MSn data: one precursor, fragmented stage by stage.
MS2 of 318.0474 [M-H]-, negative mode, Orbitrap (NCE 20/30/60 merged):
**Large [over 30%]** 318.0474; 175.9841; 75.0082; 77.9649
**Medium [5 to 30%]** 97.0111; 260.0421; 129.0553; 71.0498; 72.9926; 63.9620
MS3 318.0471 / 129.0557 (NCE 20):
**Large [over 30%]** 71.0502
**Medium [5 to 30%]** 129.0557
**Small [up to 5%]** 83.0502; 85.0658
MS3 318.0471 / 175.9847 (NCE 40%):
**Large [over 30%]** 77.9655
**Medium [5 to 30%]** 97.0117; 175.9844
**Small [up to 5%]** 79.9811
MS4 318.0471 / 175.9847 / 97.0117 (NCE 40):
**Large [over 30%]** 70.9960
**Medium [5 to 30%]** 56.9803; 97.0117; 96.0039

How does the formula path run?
C12H16NO5S2-, minus C6H7NO2S2 gives C6H9O3-
C12H16NO5S2-, minus C7H10O3 gives C5H6NO2S2-, minus HNO2S gives C5H5S-
FORMULA	C12H17NO5S2
SMILES	Cc1ccsc1S(=O)(=O)N1CCC(OCC(=O)O)CC1
